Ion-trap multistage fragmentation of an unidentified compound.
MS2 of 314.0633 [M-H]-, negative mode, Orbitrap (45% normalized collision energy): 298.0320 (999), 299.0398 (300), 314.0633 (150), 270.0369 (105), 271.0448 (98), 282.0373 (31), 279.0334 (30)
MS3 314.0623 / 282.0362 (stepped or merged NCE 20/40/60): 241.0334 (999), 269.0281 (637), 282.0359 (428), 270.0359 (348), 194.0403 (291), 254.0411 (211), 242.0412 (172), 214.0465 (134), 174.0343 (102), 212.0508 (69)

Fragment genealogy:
C17H10F2NO3-, minus CH4O gives C16H6F2NO2-
formula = C17H11F2NO3
smiles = COc1ccc(C(=O)c2c[nH]c3cc(F)c(F)cc3c2=O)cc1
